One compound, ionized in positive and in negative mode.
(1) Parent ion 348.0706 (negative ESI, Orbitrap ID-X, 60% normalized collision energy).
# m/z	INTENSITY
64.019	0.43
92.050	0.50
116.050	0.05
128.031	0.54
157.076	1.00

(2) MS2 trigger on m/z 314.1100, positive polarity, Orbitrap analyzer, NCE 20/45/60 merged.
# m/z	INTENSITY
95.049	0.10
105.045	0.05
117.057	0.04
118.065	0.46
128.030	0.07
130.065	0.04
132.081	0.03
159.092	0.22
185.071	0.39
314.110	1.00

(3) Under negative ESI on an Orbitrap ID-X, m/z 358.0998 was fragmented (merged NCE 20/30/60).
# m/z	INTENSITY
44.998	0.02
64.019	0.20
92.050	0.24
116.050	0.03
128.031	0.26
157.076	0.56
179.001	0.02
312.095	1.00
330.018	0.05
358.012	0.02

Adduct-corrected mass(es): 313.1012 from 348.0706 as [M+Cl]-, 313.1027 from 314.1100 as [M+H]+, 313.1016 from 358.0998 as [M+HCOO]-.
What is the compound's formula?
C17H13F2N3O
Which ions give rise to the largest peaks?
from the [M+HCOO]- precursor, 312.095 C17H12F2N3O-; 157.076 C10H9N2-; 128.031 C6H4F2N-; 92.050 C6H6N-; 64.019 C4H2N-
SMILES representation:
Cc1c(C(=O)Nc2cc(F)cc(F)c2)cnn1-c1ccccc1
